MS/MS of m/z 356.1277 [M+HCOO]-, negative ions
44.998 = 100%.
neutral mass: 311.1304
candidate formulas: C13H23ClFNO4 (-1.5 ppm), C14H21N3O3S (-2.8 ppm), C14H18FN3O4 (+4.4 ppm); 17 CHNOPSFCl formulas within 5 ppm
formula: C14H21N3O3S
precursor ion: C15H22N3O5S-
fragments: 44.998 CHO2-
smiles: COC(=O)N1CCC(CNC(=O)NCc2cccs2)CC1
instrument: Orbitrap ID-X
collision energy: NCE 15
